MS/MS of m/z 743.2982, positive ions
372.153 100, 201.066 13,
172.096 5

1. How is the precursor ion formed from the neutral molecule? [2M+H]+
2. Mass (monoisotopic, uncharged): 371.1457
3. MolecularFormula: C17H20F3N3O3
4. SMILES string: CC(C)C(NC(=O)NCc1cc(=O)[nH]c2ccccc12)C(O)C(F)(F)F
5. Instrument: Bruker timsTOF Pro 2
6. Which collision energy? 40 eV
7. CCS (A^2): 246.9
